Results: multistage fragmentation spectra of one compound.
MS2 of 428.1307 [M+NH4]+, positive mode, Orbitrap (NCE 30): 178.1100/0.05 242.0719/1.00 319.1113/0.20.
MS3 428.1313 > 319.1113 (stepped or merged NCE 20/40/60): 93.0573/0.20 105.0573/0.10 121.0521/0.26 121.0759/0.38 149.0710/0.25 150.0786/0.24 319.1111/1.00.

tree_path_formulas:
C18H26N3O5S2+ -(C2H7NO2S)-> C16H19N2O3S+
formula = C18H22N2O5S2
smiles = COc1ccc(N2CCCS2(=O)=O)cc1NS(=O)(=O)c1ccc(C)cc1C
